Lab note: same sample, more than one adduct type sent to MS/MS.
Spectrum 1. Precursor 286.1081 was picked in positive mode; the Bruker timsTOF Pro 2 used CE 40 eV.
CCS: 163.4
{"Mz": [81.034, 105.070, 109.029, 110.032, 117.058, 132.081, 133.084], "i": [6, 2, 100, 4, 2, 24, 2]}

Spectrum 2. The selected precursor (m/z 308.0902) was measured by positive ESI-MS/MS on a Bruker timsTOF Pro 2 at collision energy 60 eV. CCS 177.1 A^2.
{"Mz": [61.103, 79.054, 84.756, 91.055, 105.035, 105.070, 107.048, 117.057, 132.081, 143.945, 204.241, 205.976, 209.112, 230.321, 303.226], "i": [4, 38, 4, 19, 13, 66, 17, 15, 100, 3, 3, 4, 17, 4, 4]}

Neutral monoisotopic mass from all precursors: 285.1008 from 286.1081 as [M+H]+; 285.1010 from 308.0902 as [M+Na]+.
{"formula": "C16H15NO4", "fragments": "from the [M+Na]+ precursor, 132.081 C9H10N+, 107.048 C7H7O+, 105.070 C8H9+, 91.055 C7H7+, 79.054 C6H7+", "smiles": "Cc1cc(C(=O)N2CCc3ccccc3C2C(=O)O)co1"}
